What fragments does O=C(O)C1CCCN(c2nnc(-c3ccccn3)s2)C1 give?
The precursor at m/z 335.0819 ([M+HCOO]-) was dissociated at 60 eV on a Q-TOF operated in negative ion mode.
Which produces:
111.0652 13
110.9998 45
110.0608 26 C6H8NO-
83.0499 100 C5H7O-
Ion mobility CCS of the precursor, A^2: 190.8
